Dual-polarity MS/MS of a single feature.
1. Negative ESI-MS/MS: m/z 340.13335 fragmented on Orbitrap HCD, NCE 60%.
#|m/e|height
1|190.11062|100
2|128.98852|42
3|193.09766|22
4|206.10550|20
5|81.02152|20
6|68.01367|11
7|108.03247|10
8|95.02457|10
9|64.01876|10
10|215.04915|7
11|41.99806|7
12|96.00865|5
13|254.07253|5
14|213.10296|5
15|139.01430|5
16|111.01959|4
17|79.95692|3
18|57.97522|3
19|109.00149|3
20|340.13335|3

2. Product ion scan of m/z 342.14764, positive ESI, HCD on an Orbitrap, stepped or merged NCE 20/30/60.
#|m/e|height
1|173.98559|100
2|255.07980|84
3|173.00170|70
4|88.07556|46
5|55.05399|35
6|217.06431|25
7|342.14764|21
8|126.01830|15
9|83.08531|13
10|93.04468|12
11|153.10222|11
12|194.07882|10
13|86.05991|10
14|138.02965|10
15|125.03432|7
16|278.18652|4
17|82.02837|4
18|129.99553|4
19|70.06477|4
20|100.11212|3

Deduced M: 341.1406 from 340.13335 as [M-H]-, 341.1404 from 342.14764 as [M+H]+.
Neutral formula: C15H23N3O4S
Which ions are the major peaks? from the [M+H]+ precursor, 255.07980 C11H15N2O3S+, 217.06431 C8H13N2O3S+, 173.00170 C5H5N2O3S+, 88.07556 C4H10NO+, 55.05399 C4H7+
Predicted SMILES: O=C(NC1CCCCC1)c1cc(S(=O)(=O)N2CCOCC2)c[nH]1
